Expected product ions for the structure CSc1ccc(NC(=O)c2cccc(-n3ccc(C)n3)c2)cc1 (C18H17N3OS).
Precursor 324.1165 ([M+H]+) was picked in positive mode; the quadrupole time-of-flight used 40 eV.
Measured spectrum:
mz,intensity,formula
116.0501,157,
130.0659,78,
138.0380,97,C7H8NS+
142.0530,21,C9H6N2+
156.0689,27,C10H8N2+
157.0765,999,C10H9N2+
159.0923,54,C10H11N2+
185.0716,847,C11H9N2O+
